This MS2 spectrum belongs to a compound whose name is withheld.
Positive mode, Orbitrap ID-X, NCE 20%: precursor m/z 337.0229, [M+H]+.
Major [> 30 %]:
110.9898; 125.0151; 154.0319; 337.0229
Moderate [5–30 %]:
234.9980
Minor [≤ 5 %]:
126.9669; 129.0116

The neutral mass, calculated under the [M+H]+ assumption, is 337.0229 - 1.0073 = 336.0156 Da.
formula_candidates=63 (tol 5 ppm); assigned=C15H13ClN2OS2; error=-0.5 ppm; rdbe=10
Working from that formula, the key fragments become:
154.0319 C7H8NOS+, loss of C8H6ClNS
129.0116 C4H5N2OS+, loss of C11H9ClS
125.0151 C7H6Cl+, loss of C8H8N2OS2; chlorobenzyl
110.9898 C5H3OS+, loss of C10H11ClN2S
These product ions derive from O=C(c1cccs1)N1CCN=C1SCc1ccccc1Cl, molecular formula C15H13ClN2OS2.
